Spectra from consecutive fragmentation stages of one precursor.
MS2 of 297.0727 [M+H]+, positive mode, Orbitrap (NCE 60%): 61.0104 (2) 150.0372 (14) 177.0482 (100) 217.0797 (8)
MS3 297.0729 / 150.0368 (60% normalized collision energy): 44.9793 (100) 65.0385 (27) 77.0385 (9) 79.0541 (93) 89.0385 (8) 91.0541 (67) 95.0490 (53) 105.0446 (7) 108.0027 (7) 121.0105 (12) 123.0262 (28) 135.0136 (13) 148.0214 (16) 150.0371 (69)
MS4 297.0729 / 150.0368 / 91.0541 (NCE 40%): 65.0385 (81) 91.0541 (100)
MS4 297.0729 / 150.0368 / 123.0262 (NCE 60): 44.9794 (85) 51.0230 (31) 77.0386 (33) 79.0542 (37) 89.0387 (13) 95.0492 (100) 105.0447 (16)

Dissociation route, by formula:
C13H17N2O2S2+, minus C5H9NO2S gives C8H8NS+, minus CHNS gives C7H7+
C13H17N2O2S2+, minus C5H9NO2S gives C8H8NS+, minus CHN gives C7H7S+
- Neutral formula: C13H16N2O2S2
- Deduced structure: Cc1cccc2nc(N3CCC(S(C)(=O)=O)C3)sc12
